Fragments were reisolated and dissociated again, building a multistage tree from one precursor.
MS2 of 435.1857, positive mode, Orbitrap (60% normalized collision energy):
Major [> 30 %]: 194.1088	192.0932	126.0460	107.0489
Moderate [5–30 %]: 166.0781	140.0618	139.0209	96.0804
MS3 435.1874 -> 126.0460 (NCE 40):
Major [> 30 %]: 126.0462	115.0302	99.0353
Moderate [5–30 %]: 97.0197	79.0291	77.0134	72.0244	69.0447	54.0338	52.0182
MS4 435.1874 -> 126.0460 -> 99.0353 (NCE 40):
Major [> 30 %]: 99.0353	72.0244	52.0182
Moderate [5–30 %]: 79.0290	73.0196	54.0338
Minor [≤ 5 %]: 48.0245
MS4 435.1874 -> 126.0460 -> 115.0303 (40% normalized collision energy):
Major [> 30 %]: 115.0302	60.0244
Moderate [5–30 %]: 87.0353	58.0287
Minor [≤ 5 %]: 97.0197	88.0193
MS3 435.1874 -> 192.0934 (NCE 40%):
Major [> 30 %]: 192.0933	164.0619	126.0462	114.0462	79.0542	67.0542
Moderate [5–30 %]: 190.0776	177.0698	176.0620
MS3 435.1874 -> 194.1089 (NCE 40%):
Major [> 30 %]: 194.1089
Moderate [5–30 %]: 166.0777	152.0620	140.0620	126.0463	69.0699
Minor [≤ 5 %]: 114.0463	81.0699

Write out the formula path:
C21H28FN4O3S+ -(C16H23NO3S)-> C5H5FN3+ -(CHN)-> C4H4FN2+
C21H28FN4O3S+ -(C11H17NO3S)-> C10H11FN3+
C21H28FN4O3S+ -(C11H15NO3S)-> C10H13FN3+
Question: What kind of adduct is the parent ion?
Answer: [M+H]+
Question: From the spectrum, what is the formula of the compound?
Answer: C21H27FN4O3S
Question: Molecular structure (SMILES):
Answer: CC(C)S(=O)(=O)c1ccc(CC(=O)NCC2CCN(c3ncc(F)cn3)CC2)cc1
